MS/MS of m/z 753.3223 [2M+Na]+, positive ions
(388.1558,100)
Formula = C17H21F2N5O2
Instrument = Bruker timsTOF Pro 2
Collision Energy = 40 eV
Ccs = 260.0
